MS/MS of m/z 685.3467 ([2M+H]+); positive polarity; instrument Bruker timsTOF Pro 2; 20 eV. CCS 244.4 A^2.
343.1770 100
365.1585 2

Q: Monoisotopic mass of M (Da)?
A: 342.1692
Q: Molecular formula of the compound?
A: C18H22N4O3
